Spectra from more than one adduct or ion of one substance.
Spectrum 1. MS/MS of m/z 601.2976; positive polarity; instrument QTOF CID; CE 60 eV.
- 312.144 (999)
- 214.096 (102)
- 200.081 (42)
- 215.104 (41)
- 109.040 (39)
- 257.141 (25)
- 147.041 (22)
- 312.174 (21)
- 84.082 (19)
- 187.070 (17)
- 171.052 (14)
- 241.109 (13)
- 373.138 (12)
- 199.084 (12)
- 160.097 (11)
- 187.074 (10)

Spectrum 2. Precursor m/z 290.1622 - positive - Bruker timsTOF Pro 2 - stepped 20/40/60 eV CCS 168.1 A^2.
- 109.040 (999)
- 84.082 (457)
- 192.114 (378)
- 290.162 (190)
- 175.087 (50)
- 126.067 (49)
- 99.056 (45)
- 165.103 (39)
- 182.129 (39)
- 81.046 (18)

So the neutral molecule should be 289.1542 from 601.2976 as [2M+Na]+; 289.1549 from 290.1622 as [M+H]+.
- Identify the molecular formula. C14H19N5O2
- Peak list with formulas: from the [M+H]+ precursor, 192.114 C10H14N3O+, 175.087 C10H11N2O+, 126.067 C5H8N3O+, 109.040 C5H5N2O+, 84.082 C5H10N+
- Connectivity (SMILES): Cc1c[nH]nc1C(=O)NC1CCCC1Oc1cnn(C)c1
- Title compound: 4-methyl-N-[(1S,2R)-2-[(1-methyl-1H-pyrazol-4-yl)oxy]cyclopentyl]-1H-pyrazole-3-carboxamide
